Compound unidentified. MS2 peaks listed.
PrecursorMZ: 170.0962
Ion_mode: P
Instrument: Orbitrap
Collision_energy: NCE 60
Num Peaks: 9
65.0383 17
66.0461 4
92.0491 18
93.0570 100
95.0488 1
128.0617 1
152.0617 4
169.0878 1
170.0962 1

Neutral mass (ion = [M+H]+): 170.0962 - 1.0073 = 169.0889 Da.
At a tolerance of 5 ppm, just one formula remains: C12H11N, with -1.3 ppm error and an RDBE of 8.
My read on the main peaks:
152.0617 C12H8+, loss of H4N
93.0570 C6H7N+, loss of C6H5
92.0491 C6H6N+, loss of benzene (C6H6)
Superclass/class: Benzene and substituted derivatives
Top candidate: Diphenylamine, C12H11N, SMILES c1ccc(Nc2ccccc2)cc1
